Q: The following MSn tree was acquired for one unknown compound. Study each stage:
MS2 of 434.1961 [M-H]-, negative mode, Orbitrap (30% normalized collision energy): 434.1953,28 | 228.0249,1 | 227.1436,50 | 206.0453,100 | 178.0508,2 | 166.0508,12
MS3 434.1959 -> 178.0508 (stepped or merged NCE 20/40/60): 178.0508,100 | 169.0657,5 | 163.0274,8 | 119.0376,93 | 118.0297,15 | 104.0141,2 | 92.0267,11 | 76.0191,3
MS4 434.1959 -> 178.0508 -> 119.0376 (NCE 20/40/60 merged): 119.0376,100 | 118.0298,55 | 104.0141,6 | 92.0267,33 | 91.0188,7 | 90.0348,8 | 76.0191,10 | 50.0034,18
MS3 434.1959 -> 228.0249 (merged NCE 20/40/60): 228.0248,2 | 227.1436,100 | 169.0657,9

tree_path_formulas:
C26H28NO5- -(C17H20O2)-> C9H8NO3- -(C2H3O2)-> C7H5NO-
FORMULA: C26H29NO5
CLASS: Benzenoids > Benzene and substituted derivatives > Benzoic acids and derivatives
SMILES: O(CC(=O)Nc1cc(C(=O)OC)ccc1O)c1ccc(C23CC4CC(CC(C4)C2)C3)cc1
